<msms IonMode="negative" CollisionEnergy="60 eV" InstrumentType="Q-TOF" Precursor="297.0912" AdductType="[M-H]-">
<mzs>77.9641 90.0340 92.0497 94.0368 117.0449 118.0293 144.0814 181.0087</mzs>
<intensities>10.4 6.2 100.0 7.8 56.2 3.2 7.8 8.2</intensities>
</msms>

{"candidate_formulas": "C13H18N2O4S (-0.8 ppm), C12H16FN4O2P (-3.4 ppm), C13H21ClF2OS (+5.1 ppm), C14H14N6S (-5.3 ppm), C12H21F2O2PS (+5.6 ppm); 45 CHNOPSFCl formulas within 10 ppm", "formula": "C13H18N2O4S", "fragments": "181.0087 C7H5N2O2S-, 144.0814 C10H10N-, 118.0293 C7H4NO-, 92.0497 C6H6N-, 90.0340 C6H4N-, 77.9641 NO2S-", "groups": "amide; methoxy; sulfonamide; benzene ring", "smiles": "COCC(NC(=O)c1ccc(S(N)(=O)=O)cc1)C1CC1"}
